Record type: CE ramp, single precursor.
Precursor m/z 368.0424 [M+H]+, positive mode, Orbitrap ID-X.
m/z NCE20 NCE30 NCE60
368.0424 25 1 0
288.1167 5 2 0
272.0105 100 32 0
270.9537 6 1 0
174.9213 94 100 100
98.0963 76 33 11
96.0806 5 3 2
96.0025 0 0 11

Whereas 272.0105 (C11H15BrNS+) is the most intense fragment under gentle conditions, 174.9213 (C5H4BrS+) prevails under harsh ones.
{"fragments": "272.0105 C11H15BrNS+; 174.9213 C5H4BrS+; 98.0963 C6H12N+; 96.0025 C5H4S+", "formula": "C15H18BrN3OS", "smiles": "Brc1ccc(CN2CCCC(COc3ncccn3)C2)s1"}
